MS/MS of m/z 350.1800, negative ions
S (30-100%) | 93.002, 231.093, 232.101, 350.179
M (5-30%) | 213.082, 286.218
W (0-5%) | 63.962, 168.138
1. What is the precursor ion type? [M-H]-
2. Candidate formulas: C19H29NO3S (+1.3 ppm), C16H27F2NO5 (+4.4 ppm), C17H26FN5S (-5.7 ppm), C17H28F3NOS (+8.3 ppm), C15H31ClN3O2P (+8.6 ppm); 32 CHNOPSFCl formulas within 10 ppm
3. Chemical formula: C19H29NO3S
4. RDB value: 6
5. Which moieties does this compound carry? amide, sulfone, benzene ring
6. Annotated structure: S(=O)(=O)(Cc1cc(C)ccc1C)C(C)C(=O)NC1CCC(C)CC1
7. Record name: 2-[(2,5-dimethylphenyl)methanesulfonyl]-N-(4-methylcyclohexyl)propanamide
8. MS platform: Bruker timsTOF Pro 2
9. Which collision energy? 20 eV
10. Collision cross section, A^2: 185.0
